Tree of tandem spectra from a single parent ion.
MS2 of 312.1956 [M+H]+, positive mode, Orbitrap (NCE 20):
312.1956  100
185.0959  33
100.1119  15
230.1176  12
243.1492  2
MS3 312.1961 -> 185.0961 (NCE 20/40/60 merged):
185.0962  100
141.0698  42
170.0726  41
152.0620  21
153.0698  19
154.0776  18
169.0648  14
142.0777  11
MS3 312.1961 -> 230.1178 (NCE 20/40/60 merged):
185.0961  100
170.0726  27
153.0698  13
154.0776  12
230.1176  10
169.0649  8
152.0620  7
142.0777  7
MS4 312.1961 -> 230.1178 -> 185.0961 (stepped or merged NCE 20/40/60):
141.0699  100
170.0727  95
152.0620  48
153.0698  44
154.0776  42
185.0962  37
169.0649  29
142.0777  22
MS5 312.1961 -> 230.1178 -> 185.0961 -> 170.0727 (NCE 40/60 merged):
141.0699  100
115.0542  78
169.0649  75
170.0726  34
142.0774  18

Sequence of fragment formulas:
C20H26NO2+ -(C7H13NO)-> C13H13O+
C20H26NO2+ -(C6H10)-> C14H16NO2+ -(CH3NO)-> C13H13O+ -(CH3)-> C12H10O+
1. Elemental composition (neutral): C20H25NO2
2. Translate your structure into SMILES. COc1ccc2cc(C(C)C(=O)NC3CCCCC3)ccc2c1
